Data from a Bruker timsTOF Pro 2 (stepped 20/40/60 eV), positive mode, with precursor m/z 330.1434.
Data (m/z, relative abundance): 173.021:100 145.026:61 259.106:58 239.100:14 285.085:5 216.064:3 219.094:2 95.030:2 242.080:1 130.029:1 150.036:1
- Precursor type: [M+H]+
- State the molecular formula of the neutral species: C15H18F3N3O2
- What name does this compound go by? N-ethyl-4-[2-(trifluoromethyl)benzoyl]piperazine-1-carboxamide
- Give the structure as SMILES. N(CC)C(=O)N1CCN(C(=O)c2ccccc2C(F)(F)F)CC1
